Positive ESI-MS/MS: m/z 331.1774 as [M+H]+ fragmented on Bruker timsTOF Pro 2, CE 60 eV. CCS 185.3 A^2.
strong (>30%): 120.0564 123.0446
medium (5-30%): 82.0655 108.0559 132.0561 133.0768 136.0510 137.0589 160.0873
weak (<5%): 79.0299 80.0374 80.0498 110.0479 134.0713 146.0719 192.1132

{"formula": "C17H22N4O3", "smiles": "COC1CC(CNC(=O)c2cc(C)c(C)o2)N(c2ccncn2)C1"}
